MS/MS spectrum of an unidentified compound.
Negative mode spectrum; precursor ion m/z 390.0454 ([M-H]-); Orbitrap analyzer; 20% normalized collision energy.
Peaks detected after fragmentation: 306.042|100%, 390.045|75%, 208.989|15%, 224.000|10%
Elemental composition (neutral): C16H16F3NO3S2. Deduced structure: O=S(=O)(NCC(O)(c1cccs1)C1CC1)c1cccc(C(F)(F)F)c1.
